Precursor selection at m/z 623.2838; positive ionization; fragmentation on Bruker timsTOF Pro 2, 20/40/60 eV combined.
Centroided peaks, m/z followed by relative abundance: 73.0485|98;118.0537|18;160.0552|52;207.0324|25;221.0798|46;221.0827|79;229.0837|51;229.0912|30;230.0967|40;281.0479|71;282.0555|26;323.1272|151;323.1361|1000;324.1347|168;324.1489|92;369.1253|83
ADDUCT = [2M+Na]+
FORMULA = C17H20N2O3
PRECURSOR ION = C34H40N4NaO6+
FRAGMENTS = 323.1361 C17H20N2NaO3+
SMILES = c1(C)cc(=O)c(C(=O)NC(C)C(C)Oc2ccccc2)c[nH]1
NAME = 6-methyl-4-oxo-N-(3-phenoxybutan-2-yl)-1,4-dihydropyridine-3-carboxamide
